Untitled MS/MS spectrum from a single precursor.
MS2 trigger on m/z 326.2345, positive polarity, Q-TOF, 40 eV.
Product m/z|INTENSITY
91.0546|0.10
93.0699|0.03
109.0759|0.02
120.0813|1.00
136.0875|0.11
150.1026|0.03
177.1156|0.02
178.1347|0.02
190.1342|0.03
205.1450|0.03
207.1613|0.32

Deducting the [M+H]+ adduct from the precursor gives 326.2345 - 1.0073 = 325.2272 Da.
13 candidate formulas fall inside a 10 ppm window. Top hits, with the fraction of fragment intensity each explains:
C16H28FN5O -1.7 ppm, 100%
C19H27N5 +1.8 ppm, 100%
C18H31NO4 +5.9 ppm, 97%
C16H31N5S -8.6 ppm, 100%
Fragment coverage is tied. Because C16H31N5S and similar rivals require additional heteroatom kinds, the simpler C19H27N5 is chosen (+1.8 ppm; RDBE 9).
Main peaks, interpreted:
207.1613 C11H19N4+, loss of C8H9N
205.1450 C11H17N4+, loss of C8H11N
190.1342 C11H16N3+, loss of C8H12N2
150.1026 C8H12N3+, loss of C11H16N2
136.0875 C7H10N3+, loss of C12H18N2
120.0813 C8H10N+, loss of C11H18N4
91.0546 C7H7+, loss of C12H21N5; benzyl/tropylium
Substructures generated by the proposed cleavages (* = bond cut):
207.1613 *NC1CCN(c2cc(C)nc(C)n2)CC1
205.1450 *NC1CCN(c2cc(C)nc(C)n2)CC1
190.1342 *C1CCN(c2cc(C)nc(C)n2)CC1
120.0813 *Cc1ccccc1NC
The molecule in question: 1-(2,6-dimethylpyrimidin-4-yl)-N-{[2-(methylamino)phenyl]methyl}piperidin-4-amine (C19H27N5), SMILES CNc1ccccc1CNC1CCN(c2cc(C)nc(C)n2)CC1.
